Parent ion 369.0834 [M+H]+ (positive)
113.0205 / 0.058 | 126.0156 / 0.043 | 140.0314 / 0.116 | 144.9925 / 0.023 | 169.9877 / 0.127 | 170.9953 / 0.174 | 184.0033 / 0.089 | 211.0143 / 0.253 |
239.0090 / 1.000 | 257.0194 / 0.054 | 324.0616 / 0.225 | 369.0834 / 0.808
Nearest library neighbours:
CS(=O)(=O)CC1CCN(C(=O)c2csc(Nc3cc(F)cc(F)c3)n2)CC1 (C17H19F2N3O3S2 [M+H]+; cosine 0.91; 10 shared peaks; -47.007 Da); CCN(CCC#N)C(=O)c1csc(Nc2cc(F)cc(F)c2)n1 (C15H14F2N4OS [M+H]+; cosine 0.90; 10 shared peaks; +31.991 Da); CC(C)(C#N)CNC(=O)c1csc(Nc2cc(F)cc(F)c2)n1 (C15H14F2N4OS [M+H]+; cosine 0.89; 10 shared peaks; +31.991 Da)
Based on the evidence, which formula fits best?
C15H14F2N4O3S
Ion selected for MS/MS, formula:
C15H15F2N4O3S+
What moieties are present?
amide; aniline nitrogen; benzene ring; morpholine; thiazole; aryl fluoride
Can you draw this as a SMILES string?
NC(=O)C1CN(C(=O)c2csc(Nc3cc(F)cc(F)c3)n2)CCO1
Identify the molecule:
4-{2-[(3,5-difluorophenyl)amino]-1,3-thiazole-4-carbonyl}morpholine-2-carboxamide
Which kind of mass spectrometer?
Bruker timsTOF Pro 2
CE:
stepped 20/40/60 eV
Collision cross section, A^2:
181.2
